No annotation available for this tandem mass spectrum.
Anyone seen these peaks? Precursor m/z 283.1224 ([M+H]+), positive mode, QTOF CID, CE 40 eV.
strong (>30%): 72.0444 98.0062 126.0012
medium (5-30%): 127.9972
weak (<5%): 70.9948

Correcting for [M+H]+, the parent compound comes out at 283.1224 - 1.0073 = 282.1151 Da.
formula_candidates=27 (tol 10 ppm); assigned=C12H18N4O2S; error=+0.3 ppm; rdbe=6
Fragment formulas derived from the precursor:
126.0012 C5H4NOS+, loss of C7H15N3O
98.0062 C4H4NS+, loss of C8H15N3O2
72.0444 C3H6NO+, loss of C9H13N3OS
Here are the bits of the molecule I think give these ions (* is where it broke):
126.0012 *C(=O)c1cc(C)sn1
98.0062 *c1cc(C)sn1
72.0444 *C(=O)N(C)C
Our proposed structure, n1sc(C)cc1C(=O)N1CCN(C(=O)N(C)C)CC1, matches the formula C12H18N4O2S.
